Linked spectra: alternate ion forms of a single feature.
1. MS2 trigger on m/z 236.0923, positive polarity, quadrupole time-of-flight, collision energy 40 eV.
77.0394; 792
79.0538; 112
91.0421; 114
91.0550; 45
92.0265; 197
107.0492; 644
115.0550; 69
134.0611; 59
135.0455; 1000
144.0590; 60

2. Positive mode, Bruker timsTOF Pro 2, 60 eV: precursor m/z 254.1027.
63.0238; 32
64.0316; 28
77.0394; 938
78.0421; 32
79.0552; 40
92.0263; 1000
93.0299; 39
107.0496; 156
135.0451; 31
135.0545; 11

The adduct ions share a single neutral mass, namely 253.0956 from 236.0923 as [M+H-H2O]+, 253.0954 from 254.1027 as [M+H]+.
formula: C12H15NO5
fragments: from the [M+H-H2O]+ precursor, 135.0455 C8H7O2+, 107.0492 C7H7O+, 92.0265 C6H4O+, 91.0421 C6H5N+, 77.0394 C6H5+
smiles: COc1cccc(C(=O)NCC(C)(O)C(=O)O)c1
name: 2-hydroxy-3-[(3-methoxyphenyl)formamido]-2-methylpropanoic acid
